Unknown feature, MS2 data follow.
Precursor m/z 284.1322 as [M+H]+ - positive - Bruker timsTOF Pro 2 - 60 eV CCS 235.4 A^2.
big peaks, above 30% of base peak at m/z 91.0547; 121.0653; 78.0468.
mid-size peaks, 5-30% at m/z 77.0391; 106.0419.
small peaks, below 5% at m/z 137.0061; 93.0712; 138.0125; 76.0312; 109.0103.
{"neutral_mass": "283.1242", "precursor_ion": "C14H22NO3S+", "fragments": "121.0653 C8H9O+, 106.0419 C7H6O+, 91.0547 C7H7+, 78.0468 C6H6+, 77.0391 C6H5+", "diagnostic_ions": "91.0547 = benzyl/tropylium, 77.0391 = phenyl", "formula": "C14H21NO3S", "rdbe": "5", "groups": "amide, methoxy, benzene ring", "smiles": "CCCNC(=O)C(C)S(=O)Cc1cccc(OC)c1"}
